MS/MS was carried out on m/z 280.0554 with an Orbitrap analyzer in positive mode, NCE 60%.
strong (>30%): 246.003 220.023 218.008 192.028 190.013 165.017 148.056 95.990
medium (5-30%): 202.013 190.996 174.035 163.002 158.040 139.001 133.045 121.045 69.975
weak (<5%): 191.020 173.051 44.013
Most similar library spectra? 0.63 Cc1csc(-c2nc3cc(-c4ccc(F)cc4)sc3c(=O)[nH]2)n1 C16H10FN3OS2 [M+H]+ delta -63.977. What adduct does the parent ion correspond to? [M+H]+. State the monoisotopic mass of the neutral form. 279.0478. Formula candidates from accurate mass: C7H13F3NO5P (-0.8 ppm), C14H14ClNOS (-1.2 ppm), C12H10FN3O2S (+1.2 ppm), C8H13ClF3NO4 (-1.4 ppm), C9H11F2N3O3S (-2.8 ppm); 19 CHNOPSFCl formulas within 5 ppm. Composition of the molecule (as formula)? C12H10FN3O2S. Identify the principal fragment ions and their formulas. 246.003 C12H5FNO2S+; 220.023 C11H7FNOS+; 218.008 C11H5FNOS+; 202.013 C11H5FNS+; 192.028 C10H7FNS+; 191.020 C10H6FNS+; 190.013 C10H5FNS+; 95.990 C4H2NS+. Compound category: Organoheterocyclic compounds > Thiophenes > Thiophene carboxylic acids and derivatives. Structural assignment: NC(=O)Nc1sc(-c2ccc(F)cc2)cc1C(N)=O. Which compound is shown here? TPCA-1.
